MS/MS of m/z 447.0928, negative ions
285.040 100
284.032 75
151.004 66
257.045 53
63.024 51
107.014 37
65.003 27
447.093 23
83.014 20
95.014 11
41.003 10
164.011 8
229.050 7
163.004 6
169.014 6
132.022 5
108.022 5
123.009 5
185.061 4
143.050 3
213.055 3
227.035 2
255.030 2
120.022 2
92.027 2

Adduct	[M-H]-
Candidate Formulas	C21H20O11 (-1.1 ppm), C24H23Cl2FO3 (-1.7 ppm), C13H21ClN10O2S2 (+4.9 ppm); 173 CHNOPSFCl formulas within 5 ppm
Formula	C21H20O11
Np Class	Shikimates and Phenylpropanoids > Flavonoids
Smiles	O1C(CO)C(O)C(O)C(O)C1Oc1cc(O)c2c(=O)c(O)c(-c3ccc(O)cc3)oc2c1
Reported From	Sedum sarmentosum, Maclura pomifera and others
Instrument	Orbitrap ID-X, MSn scans merged into one pseudo-MS2
Collision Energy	stepped or merged NCE 20/40/45/60
